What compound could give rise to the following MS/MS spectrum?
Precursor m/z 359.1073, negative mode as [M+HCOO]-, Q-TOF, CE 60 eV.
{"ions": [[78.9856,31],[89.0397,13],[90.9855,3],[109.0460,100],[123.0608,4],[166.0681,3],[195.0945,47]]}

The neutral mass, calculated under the [M+HCOO]- assumption, is 359.1073 - 44.9982 = 314.1091 Da.
Mass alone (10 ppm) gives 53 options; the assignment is C14H19FN2O3S, error -3.0 ppm, RDBE 6.
Taking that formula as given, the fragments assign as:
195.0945 C10H12FN2O-, loss of C5H8O4S
166.0681 C9H9FNO-, loss of C6H11NO4S
123.0608 C8H8F-, loss of C7H12N2O5S
109.0460 C7H6F-, loss of C8H14N2O5S
89.0397 C7H5-, loss of C8H15FN2O5S
78.9856 CH3O2S-, loss of C14H17FN2O3
This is 2-(1,1-dioxo-1lambda6-thiomorpholin-4-yl)-N-[(3-fluoro-4-methylphenyl)methyl]acetamide (C14H19FN2O3S): Cc1ccc(CNC(=O)CN2CCS(=O)(=O)CC2)cc1F
